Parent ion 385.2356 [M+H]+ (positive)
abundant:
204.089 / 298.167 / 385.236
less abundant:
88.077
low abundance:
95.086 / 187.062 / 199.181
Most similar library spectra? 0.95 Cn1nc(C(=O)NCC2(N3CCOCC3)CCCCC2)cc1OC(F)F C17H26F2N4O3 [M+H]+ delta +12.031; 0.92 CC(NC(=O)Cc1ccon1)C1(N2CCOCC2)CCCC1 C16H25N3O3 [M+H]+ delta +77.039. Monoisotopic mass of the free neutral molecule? 384.2274. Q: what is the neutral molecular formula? C20H28N6O2. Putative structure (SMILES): C(=O)(NCC1(N2CCOCC2)CCCCC1)Nc1cnn(-c2ccccc2)n1. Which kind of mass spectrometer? Bruker timsTOF Pro 2. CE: 20 eV. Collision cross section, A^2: 193.0.
